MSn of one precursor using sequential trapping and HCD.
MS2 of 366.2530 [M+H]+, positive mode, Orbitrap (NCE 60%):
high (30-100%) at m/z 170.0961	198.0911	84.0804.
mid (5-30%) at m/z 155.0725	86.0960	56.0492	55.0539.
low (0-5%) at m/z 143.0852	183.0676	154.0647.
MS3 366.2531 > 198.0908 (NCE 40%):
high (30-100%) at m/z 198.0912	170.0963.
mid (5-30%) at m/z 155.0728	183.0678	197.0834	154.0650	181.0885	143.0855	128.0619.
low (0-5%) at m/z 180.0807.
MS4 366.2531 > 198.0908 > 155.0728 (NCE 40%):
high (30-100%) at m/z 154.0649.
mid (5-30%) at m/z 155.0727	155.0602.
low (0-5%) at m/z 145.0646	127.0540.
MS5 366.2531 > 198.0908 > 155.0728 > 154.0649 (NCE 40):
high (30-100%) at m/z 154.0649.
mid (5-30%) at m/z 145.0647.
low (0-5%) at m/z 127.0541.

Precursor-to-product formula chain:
C23H32N3O+ -(C10H20N2)-> C13H12NO+ -(C2H3O)-> C11H9N+ -(H)-> C11H8N+
Question: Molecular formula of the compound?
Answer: C23H31N3O
Question: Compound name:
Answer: 1-{[1,4'-BIPIPERIDIN]-1'-YL}-2-[1-(4-METHYLPHENYL)-1H-PYRROL-2-YL]ETHAN-1-ONE
Question: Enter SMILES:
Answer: C1CCCCN1C1CCN(C(=O)Cc2cccn2-c2ccc(C)cc2)CC1
